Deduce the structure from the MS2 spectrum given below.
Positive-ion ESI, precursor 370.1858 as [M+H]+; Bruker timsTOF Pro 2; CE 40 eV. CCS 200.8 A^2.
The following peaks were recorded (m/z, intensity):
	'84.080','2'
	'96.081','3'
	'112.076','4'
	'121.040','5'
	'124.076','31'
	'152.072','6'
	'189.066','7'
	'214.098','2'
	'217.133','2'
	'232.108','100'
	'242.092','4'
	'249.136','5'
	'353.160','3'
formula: C19H23N5O3
smiles: NC(=O)c1cc(NC(=O)C2CCCN(CC(=O)Nc3ccccc3)C2)c[nH]1
